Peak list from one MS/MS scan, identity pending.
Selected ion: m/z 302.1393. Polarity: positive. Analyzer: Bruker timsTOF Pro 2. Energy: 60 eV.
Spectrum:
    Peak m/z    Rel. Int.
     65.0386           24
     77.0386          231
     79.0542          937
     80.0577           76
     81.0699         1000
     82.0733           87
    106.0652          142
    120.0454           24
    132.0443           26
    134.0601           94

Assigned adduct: [M+H]+. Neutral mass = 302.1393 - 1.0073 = 301.1320 Da.
Mass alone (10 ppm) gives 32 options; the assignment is C17H19NO4, error +2.0 ppm, RDBE 9.
Can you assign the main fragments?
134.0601 C8H8NO+, loss of C9H12O3
106.0652 C7H8N+, loss of C10H12O4
81.0699 C6H9+, loss of C11H11NO4
79.0542 C6H7+, loss of C11H13NO4
77.0386 C6H5+, loss of C11H15NO4; phenyl
Fragmentation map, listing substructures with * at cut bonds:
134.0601 *C1CN(*)c2ccccc2O1
81.0699 *C1CC=CCC1
79.0542 *C1CC=CCC1
77.0386 *c1ccccc1*
Assigned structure COC(=O)C1CN(C(=O)C2CC=CCC2)c2ccccc2O1; molecular formula C17H19NO4.
